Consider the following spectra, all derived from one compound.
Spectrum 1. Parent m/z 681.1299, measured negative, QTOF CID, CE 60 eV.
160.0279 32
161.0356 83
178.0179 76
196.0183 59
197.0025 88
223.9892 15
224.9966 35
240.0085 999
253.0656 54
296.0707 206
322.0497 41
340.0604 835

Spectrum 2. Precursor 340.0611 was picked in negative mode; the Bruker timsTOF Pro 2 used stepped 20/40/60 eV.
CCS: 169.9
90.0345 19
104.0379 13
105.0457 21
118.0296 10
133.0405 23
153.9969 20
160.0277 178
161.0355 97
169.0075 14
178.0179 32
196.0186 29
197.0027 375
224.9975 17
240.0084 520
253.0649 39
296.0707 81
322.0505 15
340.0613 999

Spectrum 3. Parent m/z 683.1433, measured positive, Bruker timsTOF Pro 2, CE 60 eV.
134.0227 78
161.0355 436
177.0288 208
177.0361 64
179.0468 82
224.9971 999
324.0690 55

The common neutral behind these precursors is 341.0686 from 681.1299 as [2M-H]-; 341.0684 from 340.0611 as [M-H]-; 341.0680 from 683.1433 as [2M+H]+.
Formula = C13H15N3O6S
Fragments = from the [2M+H]+ precursor, 224.9971 C8H5N2O4S+, 161.0355 C8H5N2O2+
Smiles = CC(CNS(=O)(=O)c1ccc2[nH]c(=O)[nH]c(=O)c2c1)CC(=O)O
Name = 4-(2,4-dioxo-1,2,3,4-tetrahydroquinazoline-6-sulfonamido)-3-methylbutanoic acid
